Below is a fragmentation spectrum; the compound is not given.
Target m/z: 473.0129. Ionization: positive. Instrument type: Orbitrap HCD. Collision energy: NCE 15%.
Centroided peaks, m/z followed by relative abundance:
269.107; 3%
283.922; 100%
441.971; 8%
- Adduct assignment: [M+H]+
- Assignment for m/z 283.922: C9H4BrClN3O+
- State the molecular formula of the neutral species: C19H14BrClN6O2
- Resolved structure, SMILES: CNC(=O)c1cc(C#N)cc(C)c1NC(=O)c1cc(Br)nn1-c1ncccc1Cl
- Any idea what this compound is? Cyantraniliprole
